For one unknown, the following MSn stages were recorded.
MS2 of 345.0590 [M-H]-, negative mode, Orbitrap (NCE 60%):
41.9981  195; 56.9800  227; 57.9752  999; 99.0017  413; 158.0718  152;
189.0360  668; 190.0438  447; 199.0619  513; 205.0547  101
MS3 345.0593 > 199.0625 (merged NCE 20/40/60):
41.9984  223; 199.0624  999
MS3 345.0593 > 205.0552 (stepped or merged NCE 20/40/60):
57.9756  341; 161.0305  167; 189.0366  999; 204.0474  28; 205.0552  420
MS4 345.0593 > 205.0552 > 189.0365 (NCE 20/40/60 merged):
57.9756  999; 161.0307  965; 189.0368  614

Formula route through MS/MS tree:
C14H13N6OS2- -(C5H4N2OS)-> C9H9N4S- -(H2N)-> C9H7N3S-
Question: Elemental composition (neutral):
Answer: C14H14N6OS2
Question: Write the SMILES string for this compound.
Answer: Cc1ccc(-c2nnc(SCC(=O)Nc3nccs3)n2N)cc1
